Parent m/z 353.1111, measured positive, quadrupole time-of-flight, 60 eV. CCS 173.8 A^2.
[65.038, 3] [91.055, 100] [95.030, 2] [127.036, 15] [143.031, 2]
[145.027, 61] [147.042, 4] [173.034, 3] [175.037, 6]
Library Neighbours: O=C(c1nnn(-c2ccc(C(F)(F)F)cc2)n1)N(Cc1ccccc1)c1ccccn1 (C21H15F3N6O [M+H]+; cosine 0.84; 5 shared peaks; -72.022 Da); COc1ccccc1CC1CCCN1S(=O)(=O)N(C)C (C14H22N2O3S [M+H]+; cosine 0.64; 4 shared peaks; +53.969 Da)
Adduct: [M+H]+
Formula: C17H15F3N2O3
Fragments: 175.037 C8H6F3O+, 147.042 C7H6F3+, 145.027 C7H4F3+, 127.036 C7H5F2+, 91.055 C7H7+
Groups: amide; imide; urea; benzene ring; trifluoromethyl
Name: 1-benzyl-3-{2-[3-(trifluoromethyl)phenoxy]acetyl}urea
Smiles: c1ccc(C(F)(F)F)cc1OCC(=O)NC(=O)NCc1ccccc1
